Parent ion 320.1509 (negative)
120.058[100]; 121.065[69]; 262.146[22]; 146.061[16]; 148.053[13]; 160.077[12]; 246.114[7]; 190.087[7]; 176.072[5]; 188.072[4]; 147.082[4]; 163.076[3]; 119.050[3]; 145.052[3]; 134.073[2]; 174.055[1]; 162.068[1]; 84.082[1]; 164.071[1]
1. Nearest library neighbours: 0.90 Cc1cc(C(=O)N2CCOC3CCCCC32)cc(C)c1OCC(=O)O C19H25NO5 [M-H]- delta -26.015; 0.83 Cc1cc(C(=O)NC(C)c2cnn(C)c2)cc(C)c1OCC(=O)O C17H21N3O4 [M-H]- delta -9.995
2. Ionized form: [M-H]-
3. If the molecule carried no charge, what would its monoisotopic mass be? 321.1576
4. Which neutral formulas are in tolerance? C17H23NO5 (+1.7 ppm), C10H20FN7O4 (+6.5 ppm), C7H22ClF2N9O (-6.9 ppm); 26 CHNOPSFCl formulas within 10 ppm
5. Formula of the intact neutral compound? C17H23NO5
6. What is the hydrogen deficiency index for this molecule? 7
7. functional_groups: carboxylic acid, amide, benzene ring
8. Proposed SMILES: Cc1cc(C(=O)N2CCOCCC2C)cc(C)c1OCC(=O)O
9. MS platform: Bruker timsTOF Pro 2
10. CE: 60 eV
11. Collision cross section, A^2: 177.9
